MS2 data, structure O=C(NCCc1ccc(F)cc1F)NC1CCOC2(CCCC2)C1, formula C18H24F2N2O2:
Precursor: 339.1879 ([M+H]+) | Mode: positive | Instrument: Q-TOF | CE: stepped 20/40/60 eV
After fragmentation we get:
- HIGH [above 30% of base peak]: 141.0517 [C8H7F2+] 201.0840 [C9H11F2N2O+]
- MID [5-30%]: 67.0548 [C5H7+] 74.0603 [C3H8NO+] 77.0389 [C6H5+] 79.0545 [C6H7+] 93.0704 [C7H9+] 95.0861 [C7H11+] 101.0396 121.0455 121.1017 [C9H13+] 139.1125 [C9H15O+] 156.1393 [C9H18NO+] 158.0779 [C8H10F2N+] 257.1096 [C12H15F2N2O2+] 339.1881 [C18H25F2N2O2+]
- LOW [below 5%]: 91.0547 [C7H7+] 109.1020 [C8H13+]
